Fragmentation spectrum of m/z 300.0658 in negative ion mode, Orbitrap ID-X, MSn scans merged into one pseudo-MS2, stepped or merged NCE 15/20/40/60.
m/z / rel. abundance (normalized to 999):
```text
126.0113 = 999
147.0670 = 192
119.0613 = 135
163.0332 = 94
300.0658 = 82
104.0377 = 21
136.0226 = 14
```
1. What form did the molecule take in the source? [M-H]-
2. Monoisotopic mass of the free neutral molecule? 301.0730
3. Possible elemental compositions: C14H12ClN5O (+0.1 ppm), C7H11F4N7S (-0.7 ppm), C12H8FN7O2 (+2.4 ppm); 25 CHNOPSFCl formulas within 5 ppm
4. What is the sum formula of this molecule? C14H12ClN5O
5. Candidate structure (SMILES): Cn1nnc2cc(NC(=O)Nc3ccc(Cl)cc3)ccc21
